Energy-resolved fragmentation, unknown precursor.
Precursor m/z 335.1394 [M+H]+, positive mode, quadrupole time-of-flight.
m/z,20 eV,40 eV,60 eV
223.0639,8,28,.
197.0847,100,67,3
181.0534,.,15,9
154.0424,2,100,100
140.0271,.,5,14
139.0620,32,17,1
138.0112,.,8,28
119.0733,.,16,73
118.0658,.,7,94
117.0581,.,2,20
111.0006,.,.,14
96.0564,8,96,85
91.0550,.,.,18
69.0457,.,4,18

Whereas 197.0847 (C10H14ClN2+) is the most intense fragment under gentle conditions, 154.0424 (C8H9ClN+) prevails under harsh ones.
fragments	223.0639 C11H12ClN2O+, 197.0847 C10H14ClN2+, 181.0534 C9H10ClN2+, 154.0424 C8H9ClN+, 140.0271 C7H7ClN+, 139.0620 C5H7N4O+, 138.0112 C7H5ClN+, 119.0733 C8H9N+
formula	C15H19ClN6O
name	4-(2-chlorophenyl)-N-[(1-methyl-1H-1,2,4-triazol-3-yl)methyl]piperazine-1-carboxamide
smiles	Cn1cnc(CNC(=O)N2CCN(c3ccccc3Cl)CC2)n1
